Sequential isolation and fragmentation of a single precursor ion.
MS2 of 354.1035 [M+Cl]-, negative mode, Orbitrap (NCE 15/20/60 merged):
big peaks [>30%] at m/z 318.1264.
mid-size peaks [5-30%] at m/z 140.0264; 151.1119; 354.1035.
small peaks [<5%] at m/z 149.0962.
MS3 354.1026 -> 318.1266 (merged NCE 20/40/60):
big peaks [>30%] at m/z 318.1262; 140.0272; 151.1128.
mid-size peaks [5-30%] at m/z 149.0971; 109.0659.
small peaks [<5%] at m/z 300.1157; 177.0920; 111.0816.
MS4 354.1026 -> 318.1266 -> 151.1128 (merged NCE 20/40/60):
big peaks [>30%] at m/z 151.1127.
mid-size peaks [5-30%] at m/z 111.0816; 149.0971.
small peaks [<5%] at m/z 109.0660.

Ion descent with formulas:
C18H22Cl2NO2- -(ClH)-> C18H21ClNO2- -(C8H6ClNO)-> C10H15O-
Question: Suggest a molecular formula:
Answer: C18H22ClNO2
Question: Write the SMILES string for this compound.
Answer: Cc1c(Cl)cccc1NC(=O)C12CCC(C)(C(=O)C1)C2(C)C
